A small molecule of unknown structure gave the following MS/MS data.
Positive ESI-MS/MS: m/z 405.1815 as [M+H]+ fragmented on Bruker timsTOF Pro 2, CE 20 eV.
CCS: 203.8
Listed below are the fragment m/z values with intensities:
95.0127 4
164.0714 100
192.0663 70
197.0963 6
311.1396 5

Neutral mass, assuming [M+H]+: 405.1815 - 1.0073 = 404.1742 Da.
Mass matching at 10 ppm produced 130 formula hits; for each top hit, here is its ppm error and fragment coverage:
C17H24N8O2S -0.2 ppm, 100%
C21H25FN2O5 -1.3 ppm, 100%
C24H24N2O4 +1.5 ppm, 100%
Rather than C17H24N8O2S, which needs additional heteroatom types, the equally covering C24H24N2O4 is selected (+1.5 ppm, RDBE 14).
Proposed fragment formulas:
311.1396 C18H19N2O3+, loss of C6H6O
197.0963 C14H13O+, loss of C10H12N2O3
192.0663 C10H10NO3+, loss of C14H15NO
164.0714 C9H10NO2+, loss of C15H15NO2
95.0127 C5H3O2+, loss of C19H22N2O2
Fragment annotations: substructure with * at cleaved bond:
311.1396 *Cc1ccc(CNC(=O)C2CCCN2C(=O)c2ccco2)cc1
197.0963 *Cc1ccc(COc2ccccc2)cc1
192.0663 *C(=O)C1CCCN1C(=O)c1ccco1
164.0714 *C1CCCN1C(=O)c1ccco1
Structure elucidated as O=C(NCc1ccc(COc2ccccc2)cc1)C1CCCN1C(=O)c1ccco1; its formula is C24H24N2O4.
